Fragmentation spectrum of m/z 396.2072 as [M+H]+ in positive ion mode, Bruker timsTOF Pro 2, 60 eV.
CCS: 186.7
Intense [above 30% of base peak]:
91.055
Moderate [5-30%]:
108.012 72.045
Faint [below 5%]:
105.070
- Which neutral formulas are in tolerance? C15H30FN5O4S (-0.8 ppm), C16H23F2N9O (+1.4 ppm), C18H29N5O3S (+2.1 ppm), C25H30ClNO (-4.2 ppm), C18H32ClF2N3S (+6.5 ppm); 62 CHNOPSFCl formulas within 10 ppm
- So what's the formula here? C18H29N5O3S
- For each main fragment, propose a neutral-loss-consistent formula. 108.012 C2H6NO2S+; 91.055 C7H7+; 72.045 C3H6NO+
- Any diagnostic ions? 91.055 = benzyl/tropylium
- SMILES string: CN(C)S(=O)(=O)N1CCN(C(=O)N2CCN(Cc3ccccc3)CC2)CC1
